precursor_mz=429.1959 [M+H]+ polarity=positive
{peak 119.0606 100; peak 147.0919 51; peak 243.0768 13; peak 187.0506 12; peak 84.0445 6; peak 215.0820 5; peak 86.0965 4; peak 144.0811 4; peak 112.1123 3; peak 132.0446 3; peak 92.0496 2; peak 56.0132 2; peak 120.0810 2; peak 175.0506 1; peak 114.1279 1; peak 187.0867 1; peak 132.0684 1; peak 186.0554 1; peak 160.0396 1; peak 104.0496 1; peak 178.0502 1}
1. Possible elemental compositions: C22H28N4O3S (+1.0 ppm), C20H30F2N4S2 (+1.5 ppm), C19H29FN4O4S (-1.7 ppm); 78 CHNOPSFCl formulas within 5 ppm
2. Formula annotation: C22H28N4O3S
3. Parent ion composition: C22H29N4O3S+
4. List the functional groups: lactam, ketone, tertiary amine, pyridine, thiazole
5. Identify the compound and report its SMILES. CCN(CC)CCCN1C(=O)C(O)=C(C(=O)c2sc(C)nc2C)C1c1ccncc1
6. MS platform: Orbitrap ID-X
7. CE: NCE 60
